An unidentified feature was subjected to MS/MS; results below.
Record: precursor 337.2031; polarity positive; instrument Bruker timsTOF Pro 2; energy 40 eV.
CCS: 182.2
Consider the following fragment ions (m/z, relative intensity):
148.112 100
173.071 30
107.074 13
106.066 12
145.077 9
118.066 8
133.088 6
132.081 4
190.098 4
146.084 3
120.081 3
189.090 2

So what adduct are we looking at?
[M+H]+
Elemental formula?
C20H24N4O
What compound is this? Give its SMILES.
Cc1cccnc1C(NCc1cc(=O)n2cccc(C)c2n1)C(C)C
